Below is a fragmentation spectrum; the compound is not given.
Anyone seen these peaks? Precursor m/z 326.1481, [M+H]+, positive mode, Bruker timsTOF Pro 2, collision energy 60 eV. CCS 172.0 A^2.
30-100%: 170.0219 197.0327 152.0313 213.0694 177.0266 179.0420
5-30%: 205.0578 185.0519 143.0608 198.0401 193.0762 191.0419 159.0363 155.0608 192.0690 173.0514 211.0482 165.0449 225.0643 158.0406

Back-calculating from [M+H]+, 326.1481 - 1.0073 yields a neutral mass of 325.1408 Da.
For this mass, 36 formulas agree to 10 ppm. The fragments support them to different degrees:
C16H18F3N3O +1.9 ppm, 82%
C10H20FN5O6 +3.3 ppm, 73%
C13H19N5O5 +6.8 ppm, 73%
Fragment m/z 173.0514 (C10H6FN2+) is derivable from C16H18F3N3O only; C13H19N5O5 lacks the atoms for it.
Taking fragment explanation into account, C16H18F3N3O ranks highest (+1.9 ppm; RDBE 8).
Peak-by-peak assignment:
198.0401 C9H5F3N2+, loss of C7H14NO
197.0327 C9H4F3N2+, loss of C7H15NO
193.0762 C13H9N2+, loss of C3H10F3NO
191.0419 C10H5F2N2+, loss of C6H14FNO
179.0420 C9H5F2N2+, loss of C7H14FNO
170.0219 C8H3F3N+, loss of C8H16N2O
143.0608 C9H7N2+, loss of C7H12F3NO
In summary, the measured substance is CCNC(=O)C1CCCN(c2ccc(C(F)(F)F)c(C#N)c2)C1, of composition C16H18F3N3O.
Alternative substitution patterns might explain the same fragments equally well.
